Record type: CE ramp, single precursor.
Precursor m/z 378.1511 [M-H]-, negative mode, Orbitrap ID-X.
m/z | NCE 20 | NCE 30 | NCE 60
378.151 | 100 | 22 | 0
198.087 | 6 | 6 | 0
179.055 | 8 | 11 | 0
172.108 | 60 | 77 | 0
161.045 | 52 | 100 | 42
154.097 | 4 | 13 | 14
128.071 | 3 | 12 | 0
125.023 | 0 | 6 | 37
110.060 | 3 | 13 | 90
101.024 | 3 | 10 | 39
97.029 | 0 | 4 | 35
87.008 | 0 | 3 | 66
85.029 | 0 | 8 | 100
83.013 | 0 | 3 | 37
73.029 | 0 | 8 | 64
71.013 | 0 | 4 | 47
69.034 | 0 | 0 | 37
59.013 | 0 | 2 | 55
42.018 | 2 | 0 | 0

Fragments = 179.055 C6H11O6-, 172.108 C7H14N3O2-, 161.045 C6H9O5-, 128.071 C6H10NO2-, 59.013 C2H3O2-
Formula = C14H25N3O9
Name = Kasuminl
Smiles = C1(C)OC(OC2C(O)C(O)C(O)C(O)C2O)C(N)CC1N=C(N)C(=O)O
Reported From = Streptomyces kasugaensis, Streptomyces celluloflavus
